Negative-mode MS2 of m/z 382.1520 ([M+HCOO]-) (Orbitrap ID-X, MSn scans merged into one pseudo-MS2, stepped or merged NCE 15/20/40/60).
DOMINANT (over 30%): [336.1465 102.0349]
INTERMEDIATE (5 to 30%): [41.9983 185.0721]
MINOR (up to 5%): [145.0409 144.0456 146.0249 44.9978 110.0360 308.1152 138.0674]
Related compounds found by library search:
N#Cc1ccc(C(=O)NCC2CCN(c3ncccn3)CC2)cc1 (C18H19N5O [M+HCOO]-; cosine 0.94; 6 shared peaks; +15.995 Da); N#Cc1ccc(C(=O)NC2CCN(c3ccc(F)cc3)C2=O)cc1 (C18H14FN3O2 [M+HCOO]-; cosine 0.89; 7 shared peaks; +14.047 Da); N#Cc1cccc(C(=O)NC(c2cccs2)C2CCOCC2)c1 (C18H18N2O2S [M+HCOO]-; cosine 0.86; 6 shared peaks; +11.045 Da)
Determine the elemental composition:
C18H19N5O2
Assign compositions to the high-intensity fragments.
336.1465 C18H18N5O2-; 102.0349 C7H4N-; 41.9983 CNO-
Which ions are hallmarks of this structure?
41.9983 = cyanate
What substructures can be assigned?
amide, nitrile, benzene ring, pyrrolidine
Compound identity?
4-CYANO-N-[1-(3-ETHOXYPYRAZIN-2-YL)PYRROLIDIN-3-YL]BENZAMIDE
Give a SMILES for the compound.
CCOc1nccnc1N1CCC(NC(=O)c2ccc(C#N)cc2)C1
